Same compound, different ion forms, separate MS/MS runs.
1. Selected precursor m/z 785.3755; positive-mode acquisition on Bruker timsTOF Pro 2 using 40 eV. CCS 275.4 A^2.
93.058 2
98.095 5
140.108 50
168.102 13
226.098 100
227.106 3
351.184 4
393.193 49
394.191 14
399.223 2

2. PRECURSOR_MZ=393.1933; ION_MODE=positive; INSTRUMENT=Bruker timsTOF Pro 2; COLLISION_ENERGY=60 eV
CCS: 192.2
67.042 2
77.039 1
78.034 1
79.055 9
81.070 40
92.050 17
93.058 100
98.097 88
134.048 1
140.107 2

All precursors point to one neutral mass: 392.1841 from 785.3755 as [2M+H]+, 392.1860 from 393.1933 as [M+H]+.
Neutral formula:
C22H24N4O3
Exercise: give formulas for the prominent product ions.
from the [2M+H]+ precursor, 393.193 C22H25N4O3+; 226.098 C13H12N3O+; 140.108 C8H14NO+; 98.095 C6H12N+
SMILES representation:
CC(=O)NC(c1nc(-c2ccc(OCc3cccnc3)cc2)no1)C1CCCC1
